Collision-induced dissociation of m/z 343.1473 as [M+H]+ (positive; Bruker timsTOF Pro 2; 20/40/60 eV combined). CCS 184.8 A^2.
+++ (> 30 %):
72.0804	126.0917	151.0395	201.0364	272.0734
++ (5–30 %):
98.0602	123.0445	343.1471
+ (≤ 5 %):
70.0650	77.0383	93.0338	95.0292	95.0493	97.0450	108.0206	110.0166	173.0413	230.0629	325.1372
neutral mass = 342.1391
precursor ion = C16H21F2N2O4+
fragments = 272.0734 C12H12F2NO4+; 201.0364 C9H7F2O3+; 151.0395 C8H7O3+; 126.0917 C7H12NO+; 72.0804 C4H10N+
neutral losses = C4H9N (pyrrolidine) to 272.0734
diagnostic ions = 77.0383 = phenyl
formula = C16H20F2N2O4
rdbe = 7
groups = amide; methoxy; benzene ring; pyrrolidine
smiles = COc1cc(C(=O)NCCC(=O)N2CCCC2)ccc1OC(F)F
